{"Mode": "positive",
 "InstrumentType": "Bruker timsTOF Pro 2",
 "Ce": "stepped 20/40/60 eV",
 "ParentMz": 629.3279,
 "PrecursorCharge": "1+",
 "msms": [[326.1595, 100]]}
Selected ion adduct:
[2M+Na]+
Give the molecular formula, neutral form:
C15H21N5O2
Elemental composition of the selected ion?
C30H42N10NaO4+
Major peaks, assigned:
326.1595 C15H21N5NaO2+
Calculate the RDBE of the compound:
8
